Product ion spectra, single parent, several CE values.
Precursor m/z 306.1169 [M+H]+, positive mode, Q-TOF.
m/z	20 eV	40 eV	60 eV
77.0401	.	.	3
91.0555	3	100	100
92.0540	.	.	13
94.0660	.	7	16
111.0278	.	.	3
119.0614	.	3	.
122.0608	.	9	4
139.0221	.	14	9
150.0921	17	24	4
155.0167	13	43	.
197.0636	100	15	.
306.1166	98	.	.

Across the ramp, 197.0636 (C10H13O2S+) is the base peak at the low end and 91.0555 (C7H7+) at the high end.
Question: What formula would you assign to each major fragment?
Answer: 197.0636 C10H13O2S+; 155.0167 C7H7O2S+; 150.0921 C9H12NO+; 139.0221 C7H7OS+; 94.0660 C6H8N+; 91.0555 C7H7+
Question: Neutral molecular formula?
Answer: C16H19NO3S
Question: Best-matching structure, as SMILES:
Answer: Cc1ccc(S(=O)(=O)CCCn2ccc(C)cc2=O)cc1
